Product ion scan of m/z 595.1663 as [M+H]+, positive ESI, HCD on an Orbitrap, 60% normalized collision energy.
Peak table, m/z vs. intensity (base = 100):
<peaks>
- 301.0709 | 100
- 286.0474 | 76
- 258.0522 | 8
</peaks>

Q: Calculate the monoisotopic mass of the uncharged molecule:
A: 594.1585
Q: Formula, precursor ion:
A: C27H31O15+
Q: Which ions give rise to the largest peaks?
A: 301.0709 C16H13O6+, 286.0474 C15H10O6+, 258.0522 C14H10O5+
Q: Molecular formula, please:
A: C27H30O15
Q: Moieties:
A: phenol, alcohol, methoxy, glycoside, benzene ring
Q: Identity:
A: 3'-Methoxyapiin
Q: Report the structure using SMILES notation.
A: O=c1cc(-c2ccc(O)c(OC)c2)oc2cc(OC3OC(CO)C(O)C(O)C3OC3OCC(O)(CO)C3O)cc(O)c12
Q: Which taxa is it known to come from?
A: Apium graveolens
